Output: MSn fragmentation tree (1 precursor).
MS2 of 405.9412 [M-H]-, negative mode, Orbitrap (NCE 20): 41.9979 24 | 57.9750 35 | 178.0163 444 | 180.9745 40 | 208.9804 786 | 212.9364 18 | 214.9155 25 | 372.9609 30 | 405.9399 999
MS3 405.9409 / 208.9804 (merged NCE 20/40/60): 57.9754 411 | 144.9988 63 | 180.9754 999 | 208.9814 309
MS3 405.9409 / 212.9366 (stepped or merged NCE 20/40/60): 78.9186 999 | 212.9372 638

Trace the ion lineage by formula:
C16H10BrClN3OS-, minus C8H4ClN3O gives C8H6BrS-
{"formula": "C16H11BrClN3OS", "smiles": "C(=O)(CSc1n[nH]c(-c2ccccc2Cl)n1)c1ccc(Br)cc1"}
